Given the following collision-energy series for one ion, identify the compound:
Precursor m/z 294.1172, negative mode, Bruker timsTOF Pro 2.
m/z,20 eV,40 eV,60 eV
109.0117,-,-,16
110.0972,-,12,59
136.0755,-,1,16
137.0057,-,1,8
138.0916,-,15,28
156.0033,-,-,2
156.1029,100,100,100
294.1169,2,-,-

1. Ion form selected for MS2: [M-H]-
2. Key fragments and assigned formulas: 156.1029 C8H14NO2-; 138.0916 C8H12NO-; 136.0755 C8H10NO-; 110.0972 C7H12N-; 109.0117 C6H5S-
3. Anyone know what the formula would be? C15H21NO3S
4. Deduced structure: Cc1ccc(CC(=O)N2CCCCC2CCC(=O)O)s1
5. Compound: 3-{1-[2-(5-methylthiophen-2-yl)acetyl]piperidin-2-yl}propanoic acid
